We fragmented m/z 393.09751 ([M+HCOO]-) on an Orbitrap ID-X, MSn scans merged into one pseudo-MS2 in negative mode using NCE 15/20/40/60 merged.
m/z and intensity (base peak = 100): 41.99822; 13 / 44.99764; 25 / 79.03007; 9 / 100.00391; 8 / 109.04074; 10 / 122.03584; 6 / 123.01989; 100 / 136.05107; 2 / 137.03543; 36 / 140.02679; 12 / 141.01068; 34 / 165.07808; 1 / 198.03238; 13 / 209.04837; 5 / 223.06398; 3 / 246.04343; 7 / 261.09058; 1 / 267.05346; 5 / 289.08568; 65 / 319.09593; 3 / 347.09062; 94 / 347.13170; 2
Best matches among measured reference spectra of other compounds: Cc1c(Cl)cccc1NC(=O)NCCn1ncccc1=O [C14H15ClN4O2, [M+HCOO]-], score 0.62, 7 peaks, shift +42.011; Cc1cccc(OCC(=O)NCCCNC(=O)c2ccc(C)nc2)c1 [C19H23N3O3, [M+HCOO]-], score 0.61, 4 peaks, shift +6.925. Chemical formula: C16H17ClN4O3. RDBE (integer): 10. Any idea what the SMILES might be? Cc1cc(OCC(=O)NCCNC(=O)c2cnccn2)ccc1Cl. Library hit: N-(2-{[(4-chloro-3-methylphenoxy)acetyl]amino}ethyl)pyrazine-2-carboxamide.
